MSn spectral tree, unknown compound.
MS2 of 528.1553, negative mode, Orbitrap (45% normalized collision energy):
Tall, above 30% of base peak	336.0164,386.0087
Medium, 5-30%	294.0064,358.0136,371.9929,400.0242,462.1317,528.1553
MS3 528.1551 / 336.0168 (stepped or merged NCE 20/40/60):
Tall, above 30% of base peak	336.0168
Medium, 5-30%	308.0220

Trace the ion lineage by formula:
C26H28Cl2N5O3-, minus C9H21ClN2 gives C17H7ClN3O3-
1. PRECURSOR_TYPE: [M-H]-
2. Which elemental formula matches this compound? C26H29Cl2N5O3
3. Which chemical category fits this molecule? Aminoquinolines and derivatives
4. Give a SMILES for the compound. COc1cc(Nc2c(C#N)cnc3cc(OCCCN4CCN(C)CC4)c(OC)cc23)c(Cl)cc1Cl
5. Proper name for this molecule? Bosutinib
